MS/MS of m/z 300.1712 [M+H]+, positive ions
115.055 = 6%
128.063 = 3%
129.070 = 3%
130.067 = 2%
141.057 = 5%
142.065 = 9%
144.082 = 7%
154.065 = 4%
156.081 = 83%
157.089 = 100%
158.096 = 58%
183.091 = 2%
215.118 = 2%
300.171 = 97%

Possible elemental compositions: C9H23ClFN7O (+0.9 ppm), C17H21N3O2 (+1.8 ppm), C15H20F3N3 (+10.0 ppm); 23 CHNOPSFCl formulas within 10 ppm
Elemental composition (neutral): C17H21N3O2
PRECURSOR_FORMULA: C17H22N3O2+
Peak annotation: 158.096 C11H12N+, 157.089 C11H11N+, 156.081 C11H10N+
Sum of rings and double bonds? 9
Give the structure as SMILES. c12ccc(C)nc1ccc(CN1CCOC(C)C1C(N)=O)c2
Which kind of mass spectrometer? Bruker timsTOF Pro 2
Which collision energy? stepped 20/40/60 eV
CCS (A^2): 173.7
